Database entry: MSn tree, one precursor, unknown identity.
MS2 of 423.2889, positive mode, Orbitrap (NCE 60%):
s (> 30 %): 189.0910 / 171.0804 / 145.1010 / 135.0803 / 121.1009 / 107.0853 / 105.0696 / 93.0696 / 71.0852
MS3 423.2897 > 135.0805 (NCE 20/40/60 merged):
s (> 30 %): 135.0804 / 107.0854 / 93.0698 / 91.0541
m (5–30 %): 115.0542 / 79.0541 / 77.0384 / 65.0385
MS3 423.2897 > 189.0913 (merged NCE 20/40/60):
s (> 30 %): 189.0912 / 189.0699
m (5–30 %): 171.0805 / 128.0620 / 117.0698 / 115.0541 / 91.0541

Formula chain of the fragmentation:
C28H39O3+ -(C19H28O2)-> C9H11O+
C28H39O3+ -(C16H26O)-> C12H13O2+
Which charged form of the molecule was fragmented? [M+H-2H2O]+
What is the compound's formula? C28H42O5
Which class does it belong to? Lipids and lipid-like molecules > Steroids and steroid derivatives > Oxosteroids
Origin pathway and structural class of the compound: Terpenoids; Steroids
Annotated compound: 3,5,9,23-Tetrahydroxy-18,22-cycloergosta-6,8(14)-dien-11-one
Annotation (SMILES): CC(C)C(C)C(O)C1CC23CC(=O)C4(O)C(=C2CCC3C1C)C=CC1(O)CC(O)CCC14C
Taxonomic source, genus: Aspergillus
